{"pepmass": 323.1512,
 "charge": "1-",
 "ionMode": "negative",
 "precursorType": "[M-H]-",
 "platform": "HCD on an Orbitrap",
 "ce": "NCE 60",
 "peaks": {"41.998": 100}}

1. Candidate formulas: C18H20N4O2 (-0.5 ppm), C10H22ClFN8O (-1.3 ppm), C15H29FO2S2 (-2.5 ppm), C15H21FN4O3 (-4.0 ppm), C15H26F2O3S (+4.3 ppm); 18 CHNOPSFCl formulas within 5 ppm
2. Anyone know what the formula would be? C18H20N4O2
3. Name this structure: rac-N-[(1R,3S)-3-carbamoylcyclopentyl]-4-(6-methylpyridazin-3-yl)benzamide
4. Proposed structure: Cc1ccc(-c2ccc(C(=O)NC3CCC(C(N)=O)C3)cc2)nn1
